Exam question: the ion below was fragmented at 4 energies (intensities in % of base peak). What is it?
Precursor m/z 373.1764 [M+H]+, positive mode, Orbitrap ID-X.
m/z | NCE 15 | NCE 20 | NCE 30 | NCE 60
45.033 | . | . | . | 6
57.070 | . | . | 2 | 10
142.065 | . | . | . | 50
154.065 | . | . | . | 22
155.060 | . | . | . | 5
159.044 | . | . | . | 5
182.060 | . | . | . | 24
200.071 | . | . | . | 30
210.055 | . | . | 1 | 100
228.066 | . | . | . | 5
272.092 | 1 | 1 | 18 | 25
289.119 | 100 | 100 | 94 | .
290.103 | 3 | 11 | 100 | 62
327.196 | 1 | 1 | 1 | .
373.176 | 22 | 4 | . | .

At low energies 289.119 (C15H17N2O4+) dominates the spectrum; 210.055 (C13H8NO2+) does so at high energies.
FRAGMENTS	289.119 C15H17N2O4+; 272.092 C15H14NO4+; 210.055 C13H8NO2+; 200.071 C12H10NO2+; 182.060 C12H8NO+; 154.065 C11H8N+
FORMULA	C20H24N2O5
SMILES	OC(=O)c1cn(CCNC(=O)CC(C)C)c(C(O)c2ccccc2)cc1=O
